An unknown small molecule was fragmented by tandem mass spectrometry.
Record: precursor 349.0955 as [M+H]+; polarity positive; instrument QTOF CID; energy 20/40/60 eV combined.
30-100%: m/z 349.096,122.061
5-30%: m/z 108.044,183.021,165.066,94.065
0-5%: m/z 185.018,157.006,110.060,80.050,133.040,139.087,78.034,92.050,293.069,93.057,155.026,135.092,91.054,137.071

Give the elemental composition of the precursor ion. C17H18ClN2O4+. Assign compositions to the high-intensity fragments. 183.021 C9H8ClO2+; 122.061 C7H8NO+; 108.044 C6H6NO+. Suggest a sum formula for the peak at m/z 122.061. C7H8NO+. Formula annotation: C17H17ClN2O4. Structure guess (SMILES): COc1ccc(CNC(=O)Cc2cc(Cl)c3c(c2)OCCO3)cn1. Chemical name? 2-(8-chloro-2,3-dihydro-1,4-benzodioxin-6-yl)-N-[(6-methoxypyridin-3-yl)methyl]acetamide.
